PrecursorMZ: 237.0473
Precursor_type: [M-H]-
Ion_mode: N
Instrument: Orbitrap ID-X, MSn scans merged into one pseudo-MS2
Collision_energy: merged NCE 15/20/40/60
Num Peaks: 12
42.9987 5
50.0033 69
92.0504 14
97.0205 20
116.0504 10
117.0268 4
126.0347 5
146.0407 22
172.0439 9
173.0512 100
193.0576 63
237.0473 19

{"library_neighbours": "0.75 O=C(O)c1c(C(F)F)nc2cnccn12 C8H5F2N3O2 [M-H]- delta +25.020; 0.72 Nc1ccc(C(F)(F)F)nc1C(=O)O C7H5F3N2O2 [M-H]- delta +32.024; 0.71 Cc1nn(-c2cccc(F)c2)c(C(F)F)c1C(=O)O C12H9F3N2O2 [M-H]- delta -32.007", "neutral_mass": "238.0554", "candidate_formulas": "C6H9ClF2N6 (+0.2 ppm), C14H7FN2O (+1.4 ppm), C16H11Cl (-1.5 ppm), C11H8F2N2O2 (-3.4 ppm); 7 CHNOPSFCl formulas within 5 ppm", "formula": "C11H8F2N2O2", "fragments": "193.0576 C10H7F2N2-, 173.0512 C10H6FN2-, 172.0439 C10H5FN2-, 126.0347 C9H4N-, 97.0205 C4H2FN2-", "groups": "carboxylic acid; benzene ring; pyrazole", "smiles": "O=C(O)c1cnn(-c2ccccc2)c1C(F)F"}
